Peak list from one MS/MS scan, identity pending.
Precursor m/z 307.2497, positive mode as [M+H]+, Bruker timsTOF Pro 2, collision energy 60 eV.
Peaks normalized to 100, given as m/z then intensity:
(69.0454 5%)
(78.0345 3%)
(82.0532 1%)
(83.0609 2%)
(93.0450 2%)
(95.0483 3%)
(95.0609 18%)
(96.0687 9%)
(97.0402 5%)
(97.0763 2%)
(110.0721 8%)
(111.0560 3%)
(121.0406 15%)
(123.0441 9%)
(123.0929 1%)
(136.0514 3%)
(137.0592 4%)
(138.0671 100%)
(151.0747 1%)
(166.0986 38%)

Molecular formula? C17H30N4O. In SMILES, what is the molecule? CCC1CCC(N(C)C(=O)Nc2c(C)nn(CC)c2C)CC1.
